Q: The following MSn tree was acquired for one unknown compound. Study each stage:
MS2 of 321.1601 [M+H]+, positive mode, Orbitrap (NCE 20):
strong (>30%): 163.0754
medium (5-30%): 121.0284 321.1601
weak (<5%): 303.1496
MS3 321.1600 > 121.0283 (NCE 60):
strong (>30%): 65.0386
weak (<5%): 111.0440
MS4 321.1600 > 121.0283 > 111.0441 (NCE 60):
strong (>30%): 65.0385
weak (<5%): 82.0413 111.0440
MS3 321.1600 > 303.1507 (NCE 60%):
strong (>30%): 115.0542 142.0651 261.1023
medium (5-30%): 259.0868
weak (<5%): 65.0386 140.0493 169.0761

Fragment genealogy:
C20H21N2O2+ -(C13H16N2)-> C7H5O2+
C20H21N2O2+ -(H2O)-> C20H19N2O+
Q: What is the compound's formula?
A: C20H20N2O2
Q: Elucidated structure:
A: Cc1ccc2cccc(NC(=O)c3ccc(OC(C)C)cc3)c2n1
